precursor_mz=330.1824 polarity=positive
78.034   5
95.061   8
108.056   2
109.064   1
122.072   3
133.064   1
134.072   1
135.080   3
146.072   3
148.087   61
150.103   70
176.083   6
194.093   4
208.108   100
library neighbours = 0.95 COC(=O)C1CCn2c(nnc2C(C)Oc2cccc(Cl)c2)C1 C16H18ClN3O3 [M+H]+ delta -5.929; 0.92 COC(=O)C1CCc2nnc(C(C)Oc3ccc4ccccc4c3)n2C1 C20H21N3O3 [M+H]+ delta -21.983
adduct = [M+H]+
formula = C18H23N3O3
smiles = COC(=O)C1CCn2c(nnc2C(C)Oc2cccc(C)c2C)C1
name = methyl 3-[1-(2,3-dimethylphenoxy)ethyl]-5H,6H,7H,8H-[1,2,4]triazolo[4,3-a]pyridine-7-carboxylate
instrument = Bruker timsTOF Pro 2
collision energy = 60 eV
